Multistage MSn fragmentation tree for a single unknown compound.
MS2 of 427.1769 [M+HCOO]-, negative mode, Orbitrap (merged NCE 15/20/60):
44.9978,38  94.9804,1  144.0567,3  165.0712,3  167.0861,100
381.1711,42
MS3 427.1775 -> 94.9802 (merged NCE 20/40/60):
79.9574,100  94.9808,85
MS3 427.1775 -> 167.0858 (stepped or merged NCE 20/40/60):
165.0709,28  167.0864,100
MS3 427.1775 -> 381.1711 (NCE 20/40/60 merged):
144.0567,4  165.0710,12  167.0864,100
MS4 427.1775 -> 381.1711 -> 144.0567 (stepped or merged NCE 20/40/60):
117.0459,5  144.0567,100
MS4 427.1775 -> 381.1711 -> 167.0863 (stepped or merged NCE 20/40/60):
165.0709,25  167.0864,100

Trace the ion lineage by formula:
C25H23N4O3- -(C12H12N4O3)-> C13H11-
C25H23N4O3- -(CH2O2)-> C24H21N4O- -(C16H15NO)-> C8H6N3-
C25H23N4O3- -(CH2O2)-> C24H21N4O- -(C11H10N4O)-> C13H11-
Q: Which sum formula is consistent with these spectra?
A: C24H22N4O
Q: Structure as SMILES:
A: O=C(NCCn1cc(-c2cccnc2)cn1)C(c1ccccc1)c1ccccc1
Q: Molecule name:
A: 2,2-diphenyl-N-{2-[4-(pyridin-3-yl)-1H-pyrazol-1-yl]ethyl}acetamide
